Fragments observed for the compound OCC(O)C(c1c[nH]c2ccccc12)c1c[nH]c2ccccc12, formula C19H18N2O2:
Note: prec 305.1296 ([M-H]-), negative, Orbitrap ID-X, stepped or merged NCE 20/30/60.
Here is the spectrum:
strong (>30%): 116.050 [C8H6N-] 245.107 [C17H13N2-] 305.128 [C19H17N2O2-]
medium (5-30%): 158.061 [C10H8NO-] 243.091 [C17H11N2-]
weak (<5%): 128.050 [C9H6N-] 130.066 [C9H8N-] 188.072 [C11H10NO2-] 230.084 257.108 [C18H13N2-] 269.107 [C19H13N2-]
